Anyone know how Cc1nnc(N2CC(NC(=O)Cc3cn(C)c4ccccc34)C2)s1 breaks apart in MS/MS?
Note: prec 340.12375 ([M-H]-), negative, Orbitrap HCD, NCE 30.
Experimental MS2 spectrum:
57.97513 -> 0.57
99.00172 -> 1.00 = C3H3N2S-
140.02753 -> 0.24
169.05440 -> 0.53
340.12237 -> 0.43 = C17H18N5OS-
